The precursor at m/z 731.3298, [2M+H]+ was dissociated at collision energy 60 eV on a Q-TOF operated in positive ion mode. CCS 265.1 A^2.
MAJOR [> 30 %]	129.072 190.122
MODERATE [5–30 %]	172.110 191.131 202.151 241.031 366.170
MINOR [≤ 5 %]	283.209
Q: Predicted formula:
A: C22H23NO4
Q: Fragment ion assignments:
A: 366.170 C22H24NO4+; 190.122 C12H16NO+; 129.072 C10H9+
Q: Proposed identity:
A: 4-(3-{2,3-dihydrospiro[indene-1,2'-morpholin]-4'-yl}-3-oxopropyl)benzoic acid
Q: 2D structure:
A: O=C(O)c1ccc(CCC(=O)N2CCOC3(CCc4ccccc43)C2)cc1
